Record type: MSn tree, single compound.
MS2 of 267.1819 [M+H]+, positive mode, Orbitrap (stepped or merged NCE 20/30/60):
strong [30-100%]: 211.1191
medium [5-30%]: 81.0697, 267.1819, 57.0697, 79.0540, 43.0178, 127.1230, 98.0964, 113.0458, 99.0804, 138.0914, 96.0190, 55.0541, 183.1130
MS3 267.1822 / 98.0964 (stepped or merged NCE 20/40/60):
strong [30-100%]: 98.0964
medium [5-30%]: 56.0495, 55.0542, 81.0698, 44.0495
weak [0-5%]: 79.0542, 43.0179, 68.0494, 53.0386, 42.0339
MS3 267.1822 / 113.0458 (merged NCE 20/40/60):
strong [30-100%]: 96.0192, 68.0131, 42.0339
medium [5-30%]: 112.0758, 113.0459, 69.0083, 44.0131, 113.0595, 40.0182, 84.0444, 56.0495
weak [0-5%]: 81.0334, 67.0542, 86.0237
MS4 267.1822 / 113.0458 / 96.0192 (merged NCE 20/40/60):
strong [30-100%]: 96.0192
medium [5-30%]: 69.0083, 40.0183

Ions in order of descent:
C13H23N4O2+, minus C7H11N3O2 gives C6H12N+
C13H23N4O2+, minus C10H18O gives C3H5N4O+, minus H3N gives C3H2N3O+
formula: C13H22N4O2
smiles: CC(C)(C)n1cc(C(=O)NCC2CCCCO2)nn1
